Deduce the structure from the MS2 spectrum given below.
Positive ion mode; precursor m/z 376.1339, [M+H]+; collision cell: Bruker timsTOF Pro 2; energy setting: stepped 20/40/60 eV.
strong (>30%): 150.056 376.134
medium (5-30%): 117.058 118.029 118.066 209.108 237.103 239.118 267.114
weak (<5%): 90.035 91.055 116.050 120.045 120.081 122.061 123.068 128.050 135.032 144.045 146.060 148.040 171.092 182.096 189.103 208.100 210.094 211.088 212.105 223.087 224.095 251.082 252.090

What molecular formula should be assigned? C18H21N3O4S
Identified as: N-ethyl-1-[2-(5-methoxypyridin-2-yl)acetyl]-2,3-dihydro-1H-indole-6-sulfonamide
Which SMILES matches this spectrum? CCNS(=O)(=O)c1ccc2c(c1)N(C(=O)Cc1ccc(OC)cn1)CC2
